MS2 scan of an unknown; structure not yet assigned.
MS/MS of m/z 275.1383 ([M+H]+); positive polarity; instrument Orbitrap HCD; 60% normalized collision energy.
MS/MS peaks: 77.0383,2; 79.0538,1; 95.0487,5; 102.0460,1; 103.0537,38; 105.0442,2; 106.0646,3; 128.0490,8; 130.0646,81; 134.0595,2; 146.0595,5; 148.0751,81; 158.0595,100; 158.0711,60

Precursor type [M+H]+; M(neutral) = 275.1383 - 1.0073 = 274.1310 Da.
Considering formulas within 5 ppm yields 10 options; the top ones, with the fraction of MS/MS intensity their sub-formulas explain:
C9H19N6O2P +1.1 ppm, 76%
C10H18F4N2O2 +2.1 ppm, 16%
C15H18N2O3 -2.6 ppm, 84%
C8H15FN8O2 +3.0 ppm, 84%
C7H20ClFN6O2 -3.7 ppm, 26%
Fragment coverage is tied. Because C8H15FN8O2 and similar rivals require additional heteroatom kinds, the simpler C15H18N2O3 is chosen (-2.6 ppm; RDBE 8).
Fragment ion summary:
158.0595 C10H8NO+, loss of C5H11NO2
146.0595 C9H8NO+, loss of C6H11NO2
130.0646 C9H8N+, loss of C6H11NO3
128.0490 C9H6N+, loss of C6H13NO3
Interpreted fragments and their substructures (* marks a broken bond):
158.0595 *C(=O)c1ccc2c(ccn2C)c1
146.0595 *C(=O)c1ccc2c(ccn2*)c1
130.0646 *c1ccc2c(ccn2C)c1
128.0490 *c1ccc2c(ccn2C)c1
State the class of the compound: Organic acids and derivatives > Carboxylic acids and derivatives
Solution: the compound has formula C15H18N2O3 and SMILES CC(C)C(NC(=O)c1ccc2c(ccn2C)c1)C(=O)O.
